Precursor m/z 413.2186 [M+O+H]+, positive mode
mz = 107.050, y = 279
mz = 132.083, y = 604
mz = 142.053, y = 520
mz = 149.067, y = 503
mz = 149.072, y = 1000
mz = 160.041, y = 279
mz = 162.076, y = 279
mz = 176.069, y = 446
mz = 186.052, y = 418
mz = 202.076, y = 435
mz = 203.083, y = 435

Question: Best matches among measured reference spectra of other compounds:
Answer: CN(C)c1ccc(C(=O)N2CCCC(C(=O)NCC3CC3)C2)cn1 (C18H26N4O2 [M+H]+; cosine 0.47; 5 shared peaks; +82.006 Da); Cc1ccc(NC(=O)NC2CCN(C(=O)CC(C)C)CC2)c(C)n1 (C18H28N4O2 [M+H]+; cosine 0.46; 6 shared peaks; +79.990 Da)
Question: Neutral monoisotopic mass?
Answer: 396.2161
Question: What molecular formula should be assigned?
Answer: C22H28N4O3
Question: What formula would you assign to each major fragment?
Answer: 203.083 C11H11N2O2+, 160.041 C9H6NO2+, 149.072 C8H9N2O+, 142.053 C9H6N2+, 132.083 C9H10N+, 107.050 C7H7O+
Question: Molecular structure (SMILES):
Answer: COc1ccc(-c2noc(CCCC(=O)N3CCC(N4CC=CC4)CC3)n2)cc1
Question: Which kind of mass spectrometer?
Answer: Bruker timsTOF Pro 2
Question: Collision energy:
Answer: 60 eV
Question: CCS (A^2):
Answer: 196.0
